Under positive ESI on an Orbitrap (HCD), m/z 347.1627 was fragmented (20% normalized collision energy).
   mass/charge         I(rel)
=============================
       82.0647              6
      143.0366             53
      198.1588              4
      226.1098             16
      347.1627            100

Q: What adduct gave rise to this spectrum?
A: [M+H]+
Q: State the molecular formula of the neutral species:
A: C18H23ClN4O
Q: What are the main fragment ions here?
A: 226.1098 C11H17ClN3+, 143.0366 C6H8ClN2+, 82.0647 C5H8N+
Q: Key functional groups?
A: amide, tertiary amine, benzene ring, piperidine, pyrazole, aryl chloride
Q: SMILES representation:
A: Cc1c(Cl)c(CN2CCC(NC(=O)c3ccccc3)CC2)nn1C
